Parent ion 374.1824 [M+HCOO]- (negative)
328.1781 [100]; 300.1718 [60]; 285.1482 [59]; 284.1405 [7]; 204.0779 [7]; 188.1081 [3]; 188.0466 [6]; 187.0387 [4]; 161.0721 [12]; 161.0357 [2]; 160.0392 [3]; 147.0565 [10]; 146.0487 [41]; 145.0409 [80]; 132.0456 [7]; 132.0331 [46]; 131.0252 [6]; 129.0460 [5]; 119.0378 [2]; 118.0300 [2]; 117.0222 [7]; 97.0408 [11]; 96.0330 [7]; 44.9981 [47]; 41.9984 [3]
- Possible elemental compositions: C14H27ClF3N3 (-1.1 ppm), C17H31NOS2 (-1.5 ppm), C14H29F2NO3S (+1.7 ppm), C13H28FNO7 (-2.4 ppm), C17H23N5O2 (-3.0 ppm); 14 CHNOPSFCl formulas within 5 ppm
- Composition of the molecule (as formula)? C17H23N5O2
- Annotate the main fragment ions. 328.1781 C17H22N5O2-; 188.0466 C9H6N3O2-; 187.0387 C9H5N3O2-
- Resolved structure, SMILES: COc1ccc(-c2cn(CC(=O)NC3CCCCCC3)nn2)cn1
- Instrument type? Orbitrap ID-X, MSn scans merged into one pseudo-MS2
- CE: merged NCE 15/20/40/60
